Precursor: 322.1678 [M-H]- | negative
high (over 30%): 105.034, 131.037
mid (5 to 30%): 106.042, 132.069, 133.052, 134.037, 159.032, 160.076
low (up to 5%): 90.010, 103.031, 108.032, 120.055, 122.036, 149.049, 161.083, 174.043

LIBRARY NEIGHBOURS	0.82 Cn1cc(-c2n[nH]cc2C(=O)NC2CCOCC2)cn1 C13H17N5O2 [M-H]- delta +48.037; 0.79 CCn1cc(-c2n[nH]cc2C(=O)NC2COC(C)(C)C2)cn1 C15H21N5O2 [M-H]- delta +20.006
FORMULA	C18H21N5O
FRAGMENTS	161.083 C8H9N4-, 160.076 C10H10NO-, 159.032 C7H3N4O-, 134.037 C6H4N3O-, 133.052 C6H5N4-, 131.037 C6H3N4-, 122.036 C5H4N3O-, 106.042 C5H4N3-
GROUPS	amide, benzene ring, pyrazole
NAME	1'-ethyl-N-[2-(3-methylphenyl)ethyl]-1H,1'H-[3,4'-bipyrazole]-4-carboxamide
SMILES	CCn1cc(-c2n[nH]cc2C(=O)NCCc2cccc(C)c2)cn1
INSTRUMENT	Bruker timsTOF Pro 2
COLLISION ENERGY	60 eV
CCS	185.8
